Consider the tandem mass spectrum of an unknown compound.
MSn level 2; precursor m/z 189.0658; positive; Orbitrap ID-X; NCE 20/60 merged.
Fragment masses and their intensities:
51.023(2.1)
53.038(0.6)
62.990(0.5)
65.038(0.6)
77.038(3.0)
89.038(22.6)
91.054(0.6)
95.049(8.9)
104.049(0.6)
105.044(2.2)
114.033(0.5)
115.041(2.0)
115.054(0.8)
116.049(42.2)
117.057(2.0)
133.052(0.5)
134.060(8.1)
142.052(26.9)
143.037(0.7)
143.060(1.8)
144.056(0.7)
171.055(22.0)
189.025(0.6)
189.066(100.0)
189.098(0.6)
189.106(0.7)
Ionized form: [M+H]+. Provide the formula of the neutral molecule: C10H8N2O2. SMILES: O=C(O)c1ccn(-c2ccccc2)n1.
